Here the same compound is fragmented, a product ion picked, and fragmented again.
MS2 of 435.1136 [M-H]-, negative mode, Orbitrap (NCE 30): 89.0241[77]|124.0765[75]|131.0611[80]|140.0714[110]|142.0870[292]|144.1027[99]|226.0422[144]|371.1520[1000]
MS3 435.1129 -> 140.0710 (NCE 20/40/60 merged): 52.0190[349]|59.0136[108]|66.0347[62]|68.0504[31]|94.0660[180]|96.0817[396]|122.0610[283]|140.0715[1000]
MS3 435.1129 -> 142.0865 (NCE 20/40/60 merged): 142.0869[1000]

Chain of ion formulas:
C21H24ClN2O4S- -(C14H12ClNO2S)-> C7H12NO2-
{"formula": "C21H25ClN2O4S", "class": "Fatty Acyls / Fatty acids and conjugates", "name": "Tianeptine", "smiles": "CN1c2ccccc2C(NCCCCCCC(=O)O)c2ccc(Cl)cc2S1(=O)=O"}
